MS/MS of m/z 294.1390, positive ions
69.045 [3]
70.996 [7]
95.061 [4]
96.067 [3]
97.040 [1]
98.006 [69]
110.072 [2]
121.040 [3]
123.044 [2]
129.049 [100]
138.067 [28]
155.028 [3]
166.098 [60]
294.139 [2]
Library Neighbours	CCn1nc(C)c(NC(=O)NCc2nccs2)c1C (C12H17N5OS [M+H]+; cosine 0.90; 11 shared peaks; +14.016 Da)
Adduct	[M+H]+
Formula	C13H19N5OS
Fragments	166.098 C8H12N3O+, 138.067 C6H8N3O+, 129.049 C5H9N2S+, 98.006 C4H4NS+, 95.061 C5H7N2+
Groups	urea; pyrazole; thiazole
Smiles	CCn1nc(C)c(NC(=O)N(C)Cc2cscn2)c1C
Instrument	Bruker timsTOF Pro 2
Collision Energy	20/40/60 eV combined
Ccs	169.4
